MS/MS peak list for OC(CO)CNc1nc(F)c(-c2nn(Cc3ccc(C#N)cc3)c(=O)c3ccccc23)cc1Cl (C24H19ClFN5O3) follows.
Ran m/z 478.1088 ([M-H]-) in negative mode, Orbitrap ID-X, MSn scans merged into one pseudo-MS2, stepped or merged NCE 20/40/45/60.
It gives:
+++, >30%: 478.1063. ++, 5-30%: 404.0703 [C24H11ClN5-]	302.0362	288.0208	418.0859 [C22H14ClFN5O-]	268.0146	239.0490	282.0302.
